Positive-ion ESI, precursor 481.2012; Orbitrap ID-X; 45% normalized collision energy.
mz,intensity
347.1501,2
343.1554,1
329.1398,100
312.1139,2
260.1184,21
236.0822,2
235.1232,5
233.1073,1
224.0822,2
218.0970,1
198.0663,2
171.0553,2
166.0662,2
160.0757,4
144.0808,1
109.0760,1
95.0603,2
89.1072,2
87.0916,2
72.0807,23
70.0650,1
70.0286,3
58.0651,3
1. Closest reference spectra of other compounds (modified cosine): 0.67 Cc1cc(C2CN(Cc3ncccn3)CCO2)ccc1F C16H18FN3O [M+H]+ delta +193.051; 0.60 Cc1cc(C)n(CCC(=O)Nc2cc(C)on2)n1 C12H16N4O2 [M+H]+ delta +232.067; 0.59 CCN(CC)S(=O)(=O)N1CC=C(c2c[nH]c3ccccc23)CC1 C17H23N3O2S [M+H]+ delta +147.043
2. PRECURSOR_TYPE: [M+H]+
3. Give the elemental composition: C24H28N6O3S
4. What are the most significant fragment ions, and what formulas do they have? 329.1398 C20H17N4O+; 72.0807 C4H10N+
5. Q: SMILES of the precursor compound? Cc1cc2cc(Oc3ccnc(Nc4cccc(CS(=O)(=O)NCCN(C)C)c4)n3)ccc2[nH]1
6. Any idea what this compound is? Sulfatinib
